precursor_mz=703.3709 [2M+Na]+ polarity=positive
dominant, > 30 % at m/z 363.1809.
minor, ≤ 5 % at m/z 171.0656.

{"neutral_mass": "340.1899", "formula": "C19H24N4O2", "instrument": "Bruker timsTOF Pro 2", "collision_energy": "stepped 20/40/60 eV", "ccs": "271.0"}
